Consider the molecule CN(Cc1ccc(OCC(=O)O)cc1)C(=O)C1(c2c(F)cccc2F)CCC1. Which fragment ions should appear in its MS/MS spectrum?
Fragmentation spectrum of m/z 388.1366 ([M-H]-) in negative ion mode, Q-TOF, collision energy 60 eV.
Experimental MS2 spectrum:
m/z 139.039[7]|147.047[9]|148.056[73]|156.043[16] [C10H6NO-]|167.069[9]|176.051[100]|204.084[11]|261.078[11]
Collision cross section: 185.1
